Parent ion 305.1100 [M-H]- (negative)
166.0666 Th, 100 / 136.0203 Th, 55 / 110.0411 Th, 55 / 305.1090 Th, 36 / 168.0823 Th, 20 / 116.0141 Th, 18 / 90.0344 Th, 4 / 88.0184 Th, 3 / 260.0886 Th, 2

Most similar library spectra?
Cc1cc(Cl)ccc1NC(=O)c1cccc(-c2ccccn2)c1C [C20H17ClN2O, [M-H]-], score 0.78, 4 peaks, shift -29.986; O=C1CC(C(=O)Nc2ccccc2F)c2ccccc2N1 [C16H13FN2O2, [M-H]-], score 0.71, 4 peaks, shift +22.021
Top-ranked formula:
C19H15FN2O
SMILES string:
Cc1c(C(=O)Nc2cccc(F)c2)cccc1-c1ccccn1
Instrument:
Bruker timsTOF Pro 2
Which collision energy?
40 eV
Collision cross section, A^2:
177.8
